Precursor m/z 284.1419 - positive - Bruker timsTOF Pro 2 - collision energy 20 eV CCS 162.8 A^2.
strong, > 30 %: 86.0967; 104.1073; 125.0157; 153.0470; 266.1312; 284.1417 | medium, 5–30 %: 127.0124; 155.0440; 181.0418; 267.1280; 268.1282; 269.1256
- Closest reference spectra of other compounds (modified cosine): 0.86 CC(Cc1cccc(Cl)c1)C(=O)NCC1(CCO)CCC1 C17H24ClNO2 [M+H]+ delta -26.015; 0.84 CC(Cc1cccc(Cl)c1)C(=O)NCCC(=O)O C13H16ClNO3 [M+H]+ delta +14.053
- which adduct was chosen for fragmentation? [M+H]+
- Deduce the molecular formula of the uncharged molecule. C15H22ClNO2
- MS2 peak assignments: 266.1312 C15H21ClNO+, 181.0418 C10H10ClO+, 153.0470 C9H10Cl+, 125.0157 C7H6Cl+, 104.1073 C5H14NO+, 86.0967 C5H12N+
- Indicative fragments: 125.0157 = chlorobenzyl
- Degree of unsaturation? 5
- Canonical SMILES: CC(Cc1cccc(Cl)c1)C(=O)NCC(C)(C)CO
